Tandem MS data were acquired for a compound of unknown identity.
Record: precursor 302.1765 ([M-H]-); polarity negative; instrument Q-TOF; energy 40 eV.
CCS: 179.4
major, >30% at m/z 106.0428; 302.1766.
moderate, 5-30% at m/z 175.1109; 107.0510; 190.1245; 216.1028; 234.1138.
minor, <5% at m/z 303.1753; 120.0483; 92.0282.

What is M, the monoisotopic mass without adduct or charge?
303.1834
Assignment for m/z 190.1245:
C12H16NO-
Formula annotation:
C18H25NO3
What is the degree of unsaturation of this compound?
7
Contained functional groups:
carboxylic acid, tertiary amine, benzene ring, piperidine
Propose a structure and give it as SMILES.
O=C(O)C1CCCCN1Cc1cccc(OC2CCCC2)c1
